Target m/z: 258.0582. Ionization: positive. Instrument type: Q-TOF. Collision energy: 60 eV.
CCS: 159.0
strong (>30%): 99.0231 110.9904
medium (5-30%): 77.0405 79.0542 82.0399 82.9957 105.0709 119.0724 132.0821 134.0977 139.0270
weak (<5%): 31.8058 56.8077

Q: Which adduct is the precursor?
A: [M+H-NH3]+
Q: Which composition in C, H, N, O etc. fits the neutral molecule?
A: C14H14N2O2S
Q: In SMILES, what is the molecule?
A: NC(=O)C(Cc1ccccc1)NC(=O)c1cccs1
